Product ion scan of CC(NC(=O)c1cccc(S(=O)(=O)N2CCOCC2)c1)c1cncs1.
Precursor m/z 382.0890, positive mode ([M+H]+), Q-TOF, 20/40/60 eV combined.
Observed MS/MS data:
large (30-100%) at m/z 112.022 [C5H6NS+] / 382.089 [C16H20N3O4S2+].
medium (5-30%) at m/z 85.011 / 86.006 [C3H4NS+] / 105.034 [C7H5O+] / 168.996 [C7H5O3S+] / 254.048 [C11H12NO4S+].
small (0-5%) at m/z 86.060 [C4H8NO+] / 121.029 / 187.022 / 271.075 [C11H15N2O4S+].
CCS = 199.2
